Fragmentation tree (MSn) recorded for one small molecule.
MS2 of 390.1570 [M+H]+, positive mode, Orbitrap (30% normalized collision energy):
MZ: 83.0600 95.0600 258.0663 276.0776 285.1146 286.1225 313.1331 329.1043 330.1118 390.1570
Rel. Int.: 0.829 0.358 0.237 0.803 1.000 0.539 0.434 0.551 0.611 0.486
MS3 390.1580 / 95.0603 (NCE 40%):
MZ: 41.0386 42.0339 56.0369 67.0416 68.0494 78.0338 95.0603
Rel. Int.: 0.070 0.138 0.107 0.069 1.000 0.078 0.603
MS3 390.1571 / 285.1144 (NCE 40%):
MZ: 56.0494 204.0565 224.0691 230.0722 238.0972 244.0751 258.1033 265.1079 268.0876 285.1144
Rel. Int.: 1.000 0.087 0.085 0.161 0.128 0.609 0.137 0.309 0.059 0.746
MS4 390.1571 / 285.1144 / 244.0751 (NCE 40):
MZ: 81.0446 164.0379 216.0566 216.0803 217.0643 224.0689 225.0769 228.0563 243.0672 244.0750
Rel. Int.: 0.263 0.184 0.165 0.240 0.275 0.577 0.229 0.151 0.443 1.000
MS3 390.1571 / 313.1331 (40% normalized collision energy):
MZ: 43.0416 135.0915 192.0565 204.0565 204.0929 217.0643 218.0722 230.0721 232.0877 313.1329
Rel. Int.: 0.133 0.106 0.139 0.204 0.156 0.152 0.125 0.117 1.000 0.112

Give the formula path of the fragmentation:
C18H21FN5O4+, minus C13H14FN3O4 gives C5H7N2+
C18H21FN5O4+, minus C3H7NO3 gives C15H14FN4O+, minus C3H5 gives C12H9FN4O+
Formula: C18H20FN5O4
State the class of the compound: Diazanaphthalenes / Naphthyridines
Which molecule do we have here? Gemifloxacin
Connectivity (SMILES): CON=C1CN(c2nc3c(cc2F)c(=O)c(C(=O)O)cn3C2CC2)CC1CN
